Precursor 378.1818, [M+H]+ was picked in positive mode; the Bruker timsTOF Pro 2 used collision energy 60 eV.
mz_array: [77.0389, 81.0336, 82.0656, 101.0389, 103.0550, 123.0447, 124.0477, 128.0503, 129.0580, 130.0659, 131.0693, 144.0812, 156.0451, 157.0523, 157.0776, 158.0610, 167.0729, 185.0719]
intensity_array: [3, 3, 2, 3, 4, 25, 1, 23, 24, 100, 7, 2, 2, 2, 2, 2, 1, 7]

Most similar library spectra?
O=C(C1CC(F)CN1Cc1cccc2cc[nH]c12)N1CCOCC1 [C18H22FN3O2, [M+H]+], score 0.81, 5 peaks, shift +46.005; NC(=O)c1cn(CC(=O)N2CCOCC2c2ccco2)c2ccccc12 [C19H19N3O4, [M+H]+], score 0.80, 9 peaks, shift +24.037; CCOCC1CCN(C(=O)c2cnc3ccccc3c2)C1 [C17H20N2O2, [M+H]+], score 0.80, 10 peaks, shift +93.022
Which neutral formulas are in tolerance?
C22H23N3O3 (+1.5 ppm), C18H27F3NO2P (+3.6 ppm), C20H20FN7 (-5.0 ppm), C11H29ClFN7O2S (-8.2 ppm); 75 CHNOPSFCl formulas within 10 ppm
What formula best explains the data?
C22H23N3O3
Major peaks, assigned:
130.0659 C9H8N+, 129.0580 C9H7N+, 123.0447 C7H7O2+
Functional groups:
amide, benzene ring, pyridine, piperidine, furan
Structure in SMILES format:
Cc1cc(C(=O)NC2CCN(C(=O)c3ccnc4ccccc34)CC2)c(C)o1
